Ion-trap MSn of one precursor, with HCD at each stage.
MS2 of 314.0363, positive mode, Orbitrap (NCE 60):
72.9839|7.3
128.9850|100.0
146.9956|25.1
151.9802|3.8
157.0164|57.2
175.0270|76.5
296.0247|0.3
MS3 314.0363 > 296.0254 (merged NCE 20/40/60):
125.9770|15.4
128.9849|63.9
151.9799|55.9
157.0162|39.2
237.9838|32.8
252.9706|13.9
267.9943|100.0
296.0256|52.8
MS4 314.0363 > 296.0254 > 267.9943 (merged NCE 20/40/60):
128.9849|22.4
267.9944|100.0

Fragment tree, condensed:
C12H13ClN3O3S+ -(H2O)-> C12H11ClN3O2S+ -(C2H4)-> C10H7ClN3O2S+
{"adduct": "[M+H]+", "formula": "C12H12ClN3O3S", "smiles": "CCn1cc(Cl)c(C(=O)Nc2ccsc2C(=O)OC)n1"}
